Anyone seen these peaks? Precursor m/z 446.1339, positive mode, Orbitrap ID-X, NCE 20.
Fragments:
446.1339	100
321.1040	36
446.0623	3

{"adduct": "[M]+", "formula": "C26H25NO2PS+", "fragments": "321.1040 C20H18O2P+", "smiles": "Cc1ncsc1CCOC(=O)C[P+](c1ccccc1)(c1ccccc1)c1ccccc1"}
